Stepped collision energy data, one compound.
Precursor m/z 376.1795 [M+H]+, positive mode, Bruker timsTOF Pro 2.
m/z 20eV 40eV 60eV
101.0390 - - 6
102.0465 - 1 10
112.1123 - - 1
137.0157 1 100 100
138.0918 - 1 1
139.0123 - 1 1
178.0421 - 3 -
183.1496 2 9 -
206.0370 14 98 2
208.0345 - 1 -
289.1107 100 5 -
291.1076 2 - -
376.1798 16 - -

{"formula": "C20H26ClN3O2", "smiles": "CCNC(=O)CC1CCCCN1Cc1nc(C)c(-c2ccc(Cl)cc2)o1"}
